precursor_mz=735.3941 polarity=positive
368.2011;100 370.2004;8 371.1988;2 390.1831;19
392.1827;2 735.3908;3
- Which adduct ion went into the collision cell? [2M+H]+
- Calculate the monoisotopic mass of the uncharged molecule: 367.1930
- Deduce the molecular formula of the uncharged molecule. C18H29N3O3S
- Which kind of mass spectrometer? Bruker timsTOF Pro 2
- CE: 20 eV
- CCS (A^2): 269.3
